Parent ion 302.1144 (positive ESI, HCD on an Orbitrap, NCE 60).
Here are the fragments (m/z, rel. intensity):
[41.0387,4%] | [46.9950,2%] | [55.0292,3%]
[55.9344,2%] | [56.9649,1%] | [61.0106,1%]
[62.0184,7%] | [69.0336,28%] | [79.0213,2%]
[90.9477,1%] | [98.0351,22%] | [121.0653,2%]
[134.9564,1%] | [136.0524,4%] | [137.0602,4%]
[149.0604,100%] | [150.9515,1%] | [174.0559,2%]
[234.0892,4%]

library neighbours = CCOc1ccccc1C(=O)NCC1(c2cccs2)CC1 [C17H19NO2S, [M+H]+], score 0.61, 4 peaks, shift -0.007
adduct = [M+H]+
candidate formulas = C9H21Cl2N5O2 (-0.4 ppm), C13H20NO5P (-2.6 ppm), C15H15N3O4 (+2.9 ppm), C13H17F2N3OS (+3.6 ppm), C12H19ClF3NO2 (+4.9 ppm); 18 CHNOPSFCl formulas within 5 ppm
formula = C15H15N3O4
smiles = O=C(Nc1nnc(Cc2ccc3c(c2)OCCO3)o1)C1CC1
